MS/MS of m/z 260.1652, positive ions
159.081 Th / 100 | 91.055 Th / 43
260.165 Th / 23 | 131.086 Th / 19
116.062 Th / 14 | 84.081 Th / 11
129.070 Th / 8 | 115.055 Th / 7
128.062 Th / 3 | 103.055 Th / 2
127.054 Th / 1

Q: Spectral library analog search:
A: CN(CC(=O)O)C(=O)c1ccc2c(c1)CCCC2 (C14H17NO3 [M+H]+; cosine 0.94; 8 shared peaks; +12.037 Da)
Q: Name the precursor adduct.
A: [M+H]+
Q: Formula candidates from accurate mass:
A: C9H21N7S (0.0 ppm), C13H22FNO3 (-1.7 ppm), C16H21NO2 (+2.7 ppm), C6H19F2N7O2 (+4.2 ppm), C9H18FN7O (+8.6 ppm); 7 CHNOPSFCl formulas within 10 ppm
Q: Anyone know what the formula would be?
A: C16H21NO2
Q: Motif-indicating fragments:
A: 91.055 = benzyl/tropylium
Q: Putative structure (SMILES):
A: C1CCCc2ccc(C(=O)N3CCCC3CO)cc21
Q: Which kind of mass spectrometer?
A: Bruker timsTOF Pro 2
Q: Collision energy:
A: 20/40/60 eV combined
Q: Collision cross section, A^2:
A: 164.4
